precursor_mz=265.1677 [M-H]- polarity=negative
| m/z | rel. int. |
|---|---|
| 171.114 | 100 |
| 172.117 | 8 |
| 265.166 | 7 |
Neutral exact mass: 266.1743
Which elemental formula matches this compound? C13H22N4O2
What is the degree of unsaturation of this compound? 5
SMILES: CNC(=O)C1(COC)CCCN1Cc1nc(C)c[nH]1
Common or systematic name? 2-(methoxymethyl)-N-methyl-1-[(4-methyl-1H-imidazol-2-yl)methyl]pyrrolidine-2-carboxamide
Which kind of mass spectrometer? Bruker timsTOF Pro 2
Energy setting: 20 eV
Collision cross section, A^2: 162.4
